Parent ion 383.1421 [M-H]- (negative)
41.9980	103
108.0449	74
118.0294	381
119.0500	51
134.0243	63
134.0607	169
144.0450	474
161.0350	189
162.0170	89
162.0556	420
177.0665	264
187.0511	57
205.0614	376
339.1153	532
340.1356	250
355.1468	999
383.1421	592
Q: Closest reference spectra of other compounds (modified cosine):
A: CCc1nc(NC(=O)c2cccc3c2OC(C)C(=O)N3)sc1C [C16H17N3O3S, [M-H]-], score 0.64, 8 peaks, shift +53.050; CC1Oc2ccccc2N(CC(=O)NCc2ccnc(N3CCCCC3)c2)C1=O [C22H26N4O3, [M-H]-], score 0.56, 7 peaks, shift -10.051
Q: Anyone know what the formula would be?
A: C21H21FN2O4
Q: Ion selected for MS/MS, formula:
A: C21H20FN2O4-
Q: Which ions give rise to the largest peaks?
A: 355.1468 C20H20FN2O3-, 339.1153 C19H16FN2O3-, 162.0556 C9H8NO2-, 144.0450 C9H6NO-, 118.0294 C7H4NO-
Q: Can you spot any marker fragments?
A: 41.9980 = cyanate
Q: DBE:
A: 12
Q: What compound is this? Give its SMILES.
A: CC1Oc2c(cccc2C(=O)NC2(c3ccc(F)cc3)CCOCC2)NC1=O
Q: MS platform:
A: Orbitrap ID-X
Q: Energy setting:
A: NCE 45
